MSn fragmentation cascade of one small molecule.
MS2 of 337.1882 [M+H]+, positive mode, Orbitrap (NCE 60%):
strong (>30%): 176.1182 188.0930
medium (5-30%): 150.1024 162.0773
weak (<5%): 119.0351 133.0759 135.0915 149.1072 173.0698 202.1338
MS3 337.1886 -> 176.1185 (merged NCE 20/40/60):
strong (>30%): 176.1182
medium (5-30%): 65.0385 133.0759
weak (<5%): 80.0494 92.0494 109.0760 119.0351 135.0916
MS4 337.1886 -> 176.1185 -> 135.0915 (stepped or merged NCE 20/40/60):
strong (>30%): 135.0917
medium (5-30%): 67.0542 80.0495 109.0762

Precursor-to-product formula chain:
C17H21N8+ -(C7H7N5)-> C10H14N3+ -(C2H3N)-> C8H11N2+
Formula: C17H20N8
Structure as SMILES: Cc1nc2c(c(N3CCN(c4ncnc5nc[nH]c45)CC3)n1)CCC2
